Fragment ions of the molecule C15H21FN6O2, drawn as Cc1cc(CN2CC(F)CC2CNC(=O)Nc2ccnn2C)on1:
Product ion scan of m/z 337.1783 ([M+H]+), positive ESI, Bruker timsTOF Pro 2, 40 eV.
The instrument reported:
#质荷比;相对强度
68.051;0.02
96.045;0.50
98.072;0.04
102.072;0.05
114.072;0.17
124.051;1.00
128.088;0.05
156.083;0.03
157.079;0.03
169.114;0.04
197.109;0.95
